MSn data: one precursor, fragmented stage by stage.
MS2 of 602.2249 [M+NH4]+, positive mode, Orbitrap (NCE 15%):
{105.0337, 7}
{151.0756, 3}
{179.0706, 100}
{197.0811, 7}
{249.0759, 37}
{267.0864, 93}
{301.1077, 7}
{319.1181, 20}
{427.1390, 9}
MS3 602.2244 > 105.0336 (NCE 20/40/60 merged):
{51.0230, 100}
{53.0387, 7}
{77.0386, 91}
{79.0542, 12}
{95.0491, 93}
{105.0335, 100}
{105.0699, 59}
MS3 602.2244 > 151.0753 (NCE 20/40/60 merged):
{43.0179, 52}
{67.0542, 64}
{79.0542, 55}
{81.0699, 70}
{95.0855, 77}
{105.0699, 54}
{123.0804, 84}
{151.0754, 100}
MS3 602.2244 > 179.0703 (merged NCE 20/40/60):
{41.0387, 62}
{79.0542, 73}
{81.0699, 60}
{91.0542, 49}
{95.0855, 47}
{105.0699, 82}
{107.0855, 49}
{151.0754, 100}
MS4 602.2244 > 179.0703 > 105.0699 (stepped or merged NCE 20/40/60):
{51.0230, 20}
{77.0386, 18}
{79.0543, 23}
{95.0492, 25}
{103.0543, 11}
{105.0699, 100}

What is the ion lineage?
C30H36NO12+ -(C23H31NO11)-> C7H5O+
C30H36NO12+ -(C21H25NO10)-> C9H11O2+
C30H36NO12+ -(C20H25NO9)-> C10H11O3+ -(C2H2O3)-> C8H9+
What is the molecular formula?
C30H32O12
Classify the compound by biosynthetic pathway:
Terpenoids > Monoterpenoids > Pinane monoterpenoids
Compound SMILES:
CC12CC3(O)OC(O1)C1(COC(=O)c4ccccc4)C3CC21OC1OC(COC(=O)c2ccccc2)C(O)C(O)C1O
Which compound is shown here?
Benzoylpaeoniflorin
Occurs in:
Paeonia lactiflora, Paeonia emodi, Paeonia rockii, Paeonia peregrina and 4 more
